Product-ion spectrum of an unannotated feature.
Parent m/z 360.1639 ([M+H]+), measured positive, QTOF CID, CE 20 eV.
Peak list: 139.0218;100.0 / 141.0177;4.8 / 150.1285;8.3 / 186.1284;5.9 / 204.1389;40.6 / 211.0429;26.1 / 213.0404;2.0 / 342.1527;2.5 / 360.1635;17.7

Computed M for [M+H]+: 360.1639 - 1.0073 = 359.1566
Formula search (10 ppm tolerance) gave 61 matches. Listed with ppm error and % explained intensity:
C17H26FNO4S -0.1 ppm, 100%
C15H20F3N5O2 -0.8 ppm, 99%
C20H25NO3S +3.1 ppm, 97%
The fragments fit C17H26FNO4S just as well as C20H25NO3S, but the true formula is C20H25NO3S (+3.1 ppm, RDBE 9).
What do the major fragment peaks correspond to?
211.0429 C10H11O3S+, loss of C10H15N
204.1389 C13H18NO+, loss of C7H8O2S
186.1284 C13H16N+, loss of C7H10O3S
150.1285 C10H16N+, loss of C10H10O3S
139.0218 C7H7OS+, loss of C13H19NO2
Matched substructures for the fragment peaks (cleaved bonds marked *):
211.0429 *C(=O)CCS(=O)(=O)c1ccc(C)cc1
204.1389 *CCC(=O)Nc1c(CC)cccc1CC
150.1285 *Nc1c(CC)cccc1CC
This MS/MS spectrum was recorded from CCc1cccc(CC)c1NC(=O)CCS(=O)(=O)c1ccc(C)cc1, which has the formula C20H25NO3S.
